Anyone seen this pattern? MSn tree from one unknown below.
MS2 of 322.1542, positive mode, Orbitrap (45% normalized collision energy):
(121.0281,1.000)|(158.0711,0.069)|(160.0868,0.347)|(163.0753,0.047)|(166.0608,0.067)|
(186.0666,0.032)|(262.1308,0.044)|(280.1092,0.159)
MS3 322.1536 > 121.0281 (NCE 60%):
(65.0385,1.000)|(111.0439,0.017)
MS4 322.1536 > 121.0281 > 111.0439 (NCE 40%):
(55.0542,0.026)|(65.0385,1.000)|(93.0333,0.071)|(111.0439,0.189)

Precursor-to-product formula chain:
C19H20N3O2+ -(C12H15N3)-> C7H5O2+
ADDUCT	[M+H]+
FORMULA	C19H19N3O2
SMILES	CC(C)Oc1ccc(C(=O)Nc2cccc(-c3ccn[nH]3)c2)cc1
